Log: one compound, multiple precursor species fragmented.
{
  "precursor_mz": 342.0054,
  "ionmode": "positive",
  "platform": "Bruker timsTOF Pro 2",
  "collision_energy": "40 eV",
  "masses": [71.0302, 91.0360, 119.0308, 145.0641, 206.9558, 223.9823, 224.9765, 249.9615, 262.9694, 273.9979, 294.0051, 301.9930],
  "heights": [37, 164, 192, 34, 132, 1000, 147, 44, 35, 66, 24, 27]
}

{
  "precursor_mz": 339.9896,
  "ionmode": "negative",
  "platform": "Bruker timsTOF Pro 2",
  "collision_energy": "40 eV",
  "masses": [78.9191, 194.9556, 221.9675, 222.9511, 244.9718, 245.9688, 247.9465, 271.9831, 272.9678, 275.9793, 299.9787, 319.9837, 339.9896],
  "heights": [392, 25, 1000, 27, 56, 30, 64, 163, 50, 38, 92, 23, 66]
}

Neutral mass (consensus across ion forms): 340.9981 from 342.0054 as [M+H]+, 340.9969 from 339.9896 as [M-H]-
- Formula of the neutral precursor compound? C13H10BrF2N3O
- Top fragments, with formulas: from the [M+H]+ precursor, 273.9979 C12H9BrN3+, 223.9823 C8H7BrN3+, 206.9558 C8H4BrN2+, 119.0308 C5H5F2O+, 91.0360 C4H5F2+
- SMILES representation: O=C(Nc1ccc2cc(Br)cnc2n1)C1CC1C(F)F
